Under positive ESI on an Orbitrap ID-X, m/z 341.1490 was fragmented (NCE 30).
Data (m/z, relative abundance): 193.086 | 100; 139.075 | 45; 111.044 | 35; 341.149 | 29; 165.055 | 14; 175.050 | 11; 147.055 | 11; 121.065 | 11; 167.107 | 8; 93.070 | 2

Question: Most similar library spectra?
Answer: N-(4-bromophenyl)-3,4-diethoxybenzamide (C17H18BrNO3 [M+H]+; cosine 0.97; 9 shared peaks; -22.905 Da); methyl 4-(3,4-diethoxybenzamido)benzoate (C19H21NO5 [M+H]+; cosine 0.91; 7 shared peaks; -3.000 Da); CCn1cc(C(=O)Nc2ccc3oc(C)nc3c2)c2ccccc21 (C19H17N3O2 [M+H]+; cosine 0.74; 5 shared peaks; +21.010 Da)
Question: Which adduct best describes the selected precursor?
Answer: [M+H]+
Question: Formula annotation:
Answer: C19H20N2O4
Question: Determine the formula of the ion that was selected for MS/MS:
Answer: C19H21N2O4+
Question: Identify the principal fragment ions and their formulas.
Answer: 193.086 C11H13O3+; 175.050 C9H7N2O2+; 167.107 C10H15O2+; 165.055 C9H9O3+; 147.055 C8H7N2O+; 139.075 C8H11O2+; 121.065 C8H9O+
Question: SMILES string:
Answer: CCOc1ccc(C(=O)Nc2ccc3c(c2)CC(=O)N3)cc1OCC
